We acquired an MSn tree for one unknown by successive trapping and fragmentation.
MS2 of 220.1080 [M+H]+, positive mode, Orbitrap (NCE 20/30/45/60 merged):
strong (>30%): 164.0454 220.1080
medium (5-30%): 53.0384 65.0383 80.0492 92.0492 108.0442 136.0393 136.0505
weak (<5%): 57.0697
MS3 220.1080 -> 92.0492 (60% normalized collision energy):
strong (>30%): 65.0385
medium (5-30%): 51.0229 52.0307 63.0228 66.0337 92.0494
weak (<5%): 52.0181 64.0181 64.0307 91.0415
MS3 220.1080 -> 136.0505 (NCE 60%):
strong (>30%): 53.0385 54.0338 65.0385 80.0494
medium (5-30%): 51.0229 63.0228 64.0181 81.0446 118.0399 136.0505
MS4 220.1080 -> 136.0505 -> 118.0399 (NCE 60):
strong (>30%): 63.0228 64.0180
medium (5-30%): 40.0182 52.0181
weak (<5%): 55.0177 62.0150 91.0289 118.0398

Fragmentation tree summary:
C11H14N3O2+ -(C5H8O)-> C6H6N3O+ -(H2O)-> C6H4N3+
- Neutral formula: C11H13N3O2
- What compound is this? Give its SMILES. CC(C)Cn1ncc2cc(C(=O)O)cnc21
- What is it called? 1-(2-methylpropyl)-1H-pyrazolo[3,4-b]pyridine-5-carboxylic acid
